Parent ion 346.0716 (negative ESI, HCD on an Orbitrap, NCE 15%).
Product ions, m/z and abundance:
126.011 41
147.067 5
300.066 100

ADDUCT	[M+HCOO]-
FORMULA	C14H12ClN5O
SMILES	Cn1nnc2cc(NC(=O)Nc3ccc(Cl)cc3)ccc21
NAME	N-(4-chlorophenyl)-N'-(1-methyl-1H-1,2,3-benzotriazol-5-yl)urea
